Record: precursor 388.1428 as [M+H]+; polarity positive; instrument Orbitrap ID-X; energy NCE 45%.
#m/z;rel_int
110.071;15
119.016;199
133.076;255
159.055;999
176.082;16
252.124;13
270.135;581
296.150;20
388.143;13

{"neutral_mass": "387.1365", "formula": "C18H21N5O3S", "groups": "amide; sulfone; benzene ring; imidazole; pyrazole", "smiles": "n1(C)cnc2cc(C(=O)Nc3c(C)nn(C4CCS(=O)(=O)C4)c3C)ccc21"}
